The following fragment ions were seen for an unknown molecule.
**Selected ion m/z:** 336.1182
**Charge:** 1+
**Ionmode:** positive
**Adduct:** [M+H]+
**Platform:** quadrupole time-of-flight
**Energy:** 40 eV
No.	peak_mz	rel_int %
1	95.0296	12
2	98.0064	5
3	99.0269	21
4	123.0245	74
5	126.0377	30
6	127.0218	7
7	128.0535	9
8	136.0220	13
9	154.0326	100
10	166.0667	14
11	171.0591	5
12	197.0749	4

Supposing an [M+H]+ ion, M works out to 336.1182 - 1.0073 = 335.1109 Da.
68 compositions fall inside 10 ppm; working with C16H18FN3O2S (+1.6 ppm; RDBE 9).
Explaining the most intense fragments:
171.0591 C7H11N2OS+, loss of C9H8FNO
166.0667 C9H9FNO+, loss of C7H10N2OS
154.0326 C7H8NOS+, loss of C9H11FN2O
136.0220 C7H6NS+, loss of C9H13FN2O2
126.0377 C6H8NS+, loss of C10H11FN2O2
123.0245 C7H4FO+, loss of C9H15N3OS
95.0296 C6H4F+, loss of C10H15N3O2S
What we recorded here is 4-fluoro-N-(2-{[4-(propan-2-yl)-1,3-thiazol-5-yl]formamido}ethyl)benzamide, with formula C16H18FN3O2S and SMILES CC(C)c1ncsc1C(=O)NCCNC(=O)c1ccc(F)cc1.
Some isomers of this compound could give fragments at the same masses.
